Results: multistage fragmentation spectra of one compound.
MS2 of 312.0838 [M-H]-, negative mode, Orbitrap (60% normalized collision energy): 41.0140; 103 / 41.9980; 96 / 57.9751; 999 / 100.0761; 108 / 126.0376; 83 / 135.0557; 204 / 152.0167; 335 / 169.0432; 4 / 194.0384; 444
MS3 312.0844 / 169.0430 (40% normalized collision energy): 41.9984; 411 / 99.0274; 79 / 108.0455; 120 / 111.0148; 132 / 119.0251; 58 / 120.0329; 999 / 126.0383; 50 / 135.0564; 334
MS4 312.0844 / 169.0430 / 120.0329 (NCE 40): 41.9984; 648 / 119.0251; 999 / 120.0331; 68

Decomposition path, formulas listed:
C13H18N3O2S2-, minus C6H9NOS gives C7H9N2OS-
Q: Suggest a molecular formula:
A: C13H19N3O2S2
Q: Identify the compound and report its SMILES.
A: c1(C)c(C)sc(NC(=S)NC(=O)CC(C)C)c1C(N)=O
